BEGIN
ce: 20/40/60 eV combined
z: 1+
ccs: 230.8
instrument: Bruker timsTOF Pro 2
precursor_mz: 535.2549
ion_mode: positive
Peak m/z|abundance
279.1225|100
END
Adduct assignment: [2M+Na]+. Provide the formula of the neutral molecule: C14H16N4O. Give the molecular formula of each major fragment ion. 279.1225 C14H16N4NaO+.
